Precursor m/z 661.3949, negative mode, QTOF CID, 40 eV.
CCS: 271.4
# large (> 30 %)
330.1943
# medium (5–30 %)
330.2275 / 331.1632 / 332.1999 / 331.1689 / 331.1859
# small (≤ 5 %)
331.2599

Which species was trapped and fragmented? [2M-H]-. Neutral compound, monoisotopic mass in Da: 331.2008. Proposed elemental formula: C17H25N5O2. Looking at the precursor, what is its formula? C34H49N10O4-. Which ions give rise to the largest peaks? 330.1943 C17H24N5O2-.
